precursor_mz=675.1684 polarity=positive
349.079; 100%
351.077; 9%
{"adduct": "[2M+Na]+", "formula": "C18H15FN2OS", "instrument": "Bruker timsTOF Pro 2", "collision_energy": "20/40/60 eV combined", "ccs": "244.6"}
